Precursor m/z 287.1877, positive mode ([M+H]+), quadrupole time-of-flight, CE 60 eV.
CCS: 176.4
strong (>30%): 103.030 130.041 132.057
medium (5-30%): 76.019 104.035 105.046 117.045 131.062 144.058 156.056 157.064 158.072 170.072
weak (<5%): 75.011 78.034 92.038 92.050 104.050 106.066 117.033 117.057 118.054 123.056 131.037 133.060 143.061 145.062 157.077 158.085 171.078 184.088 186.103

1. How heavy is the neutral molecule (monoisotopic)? 286.1794
2. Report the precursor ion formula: C16H23N4O+
3. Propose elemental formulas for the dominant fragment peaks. 132.057 C7H6N3+, 130.041 C7H4N3+, 103.030 C6H3N2+
4. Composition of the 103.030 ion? C6H3N2+
5. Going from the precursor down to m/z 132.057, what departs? C9H17NO
6. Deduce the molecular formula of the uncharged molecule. C16H22N4O
7. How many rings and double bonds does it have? 8
8. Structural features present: tertiary amine; aniline nitrogen; nitrile; pyridine; piperidine; morpholine
9. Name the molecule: 5-[4-(2-methylmorpholin-4-yl)piperidin-1-yl]pyridine-2-carbonitrile
10. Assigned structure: CC1CN(C2CCN(c3ccc(C#N)nc3)CC2)CCO1
